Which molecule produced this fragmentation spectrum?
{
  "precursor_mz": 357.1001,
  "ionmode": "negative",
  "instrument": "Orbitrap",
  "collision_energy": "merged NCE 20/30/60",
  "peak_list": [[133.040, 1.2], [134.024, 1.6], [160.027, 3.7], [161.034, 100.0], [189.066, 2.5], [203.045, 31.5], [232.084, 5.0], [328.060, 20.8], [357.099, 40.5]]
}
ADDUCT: [M-H]-
NEUTRAL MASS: 358.1084
FORMULA: C19H19ClN2O3
RDBE: 11
SMILES: CCOc1ccc2c(c1)C(NC(C)=O)C(=O)N2Cc1cccc(Cl)c1
NAME: N-[1-(3-chlorobenzyl)-5-ethoxy-2-oxo-2,3-dihydro-1H-indol-3-yl]acetamide
